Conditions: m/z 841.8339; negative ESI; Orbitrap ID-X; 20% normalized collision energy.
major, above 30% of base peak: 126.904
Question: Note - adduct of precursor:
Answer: [M+Cl]-
Question: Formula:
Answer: C18H24I3N3O9
Question: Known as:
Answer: ioversol
Question: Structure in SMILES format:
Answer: O=C(NCC(O)CO)c1c(I)c(C(=O)NCC(O)CO)c(I)c(N(CCO)C(=O)CO)c1I
